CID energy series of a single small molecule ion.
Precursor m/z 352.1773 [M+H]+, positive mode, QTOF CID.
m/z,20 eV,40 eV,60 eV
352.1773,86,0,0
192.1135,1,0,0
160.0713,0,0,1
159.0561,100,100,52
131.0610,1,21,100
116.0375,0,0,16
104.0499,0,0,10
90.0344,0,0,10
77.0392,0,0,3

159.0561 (C9H7N2O+) rules the low-energy spectrum, and 131.0610 (C8H7N2+) rules the high-energy one.
Major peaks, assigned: 159.0561 C9H7N2O+; 131.0610 C8H7N2+; 116.0375 C7H4N2+; 104.0499 C7H6N+; 90.0344 C6H4N+
Proposed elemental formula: C19H21N5O2
SMILES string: COc1ccnc(N2CCN(C(=O)c3ccc4c(c3)ncn4C)CC2)c1
